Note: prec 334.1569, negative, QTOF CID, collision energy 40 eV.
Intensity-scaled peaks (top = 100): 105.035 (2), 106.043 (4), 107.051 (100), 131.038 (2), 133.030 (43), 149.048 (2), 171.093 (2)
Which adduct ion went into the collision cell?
[M-H]-
Neutral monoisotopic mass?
335.1634
Predicted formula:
C20H21N3O2
DBE:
12
What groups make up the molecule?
amide, phenol, benzene ring, pyrazole
Annotated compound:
N-{[2-(3,5-dimethyl-1H-pyrazol-1-yl)phenyl]methyl}-2-(2-hydroxyphenyl)acetamide
Molecular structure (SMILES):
Cc1cc(C)n(-c2ccccc2CNC(=O)Cc2ccccc2O)n1
